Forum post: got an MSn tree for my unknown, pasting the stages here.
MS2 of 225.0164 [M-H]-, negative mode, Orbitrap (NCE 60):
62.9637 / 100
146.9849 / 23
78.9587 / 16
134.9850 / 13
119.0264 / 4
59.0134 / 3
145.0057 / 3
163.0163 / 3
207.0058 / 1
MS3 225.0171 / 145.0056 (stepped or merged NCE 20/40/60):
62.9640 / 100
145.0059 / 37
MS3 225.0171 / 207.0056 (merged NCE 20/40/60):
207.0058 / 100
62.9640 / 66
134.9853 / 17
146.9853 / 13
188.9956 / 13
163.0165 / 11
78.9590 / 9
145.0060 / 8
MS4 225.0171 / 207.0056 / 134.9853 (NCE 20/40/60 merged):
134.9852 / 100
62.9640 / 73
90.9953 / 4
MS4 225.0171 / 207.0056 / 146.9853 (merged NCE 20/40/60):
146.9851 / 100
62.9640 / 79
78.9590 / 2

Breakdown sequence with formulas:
C6H10O7P-, minus CH4O4 gives C5H6O3P-
C6H10O7P-, minus H2O gives C6H8O6P-, minus C3H4O2 gives C3H4O4P-
C6H10O7P-, minus H2O gives C6H8O6P-, minus C2H4O2 gives C4H4O4P-
Formula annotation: C6H11O7P
Superclass/class: Carboxylic acids and derivatives / Dicarboxylic acids and derivatives
Deduced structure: O=C(O)CCC(CP(=O)(O)O)C(=O)O
